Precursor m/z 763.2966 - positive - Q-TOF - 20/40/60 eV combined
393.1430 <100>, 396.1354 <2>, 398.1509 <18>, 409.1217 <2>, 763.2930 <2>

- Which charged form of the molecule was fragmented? [2M+Na]+
- From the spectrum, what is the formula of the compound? C20H22N2O5
